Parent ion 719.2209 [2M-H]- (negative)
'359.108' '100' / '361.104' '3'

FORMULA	C18H20N2O4S
INSTRUMENT	Bruker timsTOF Pro 2
COLLISION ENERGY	20 eV
CCS	259.1
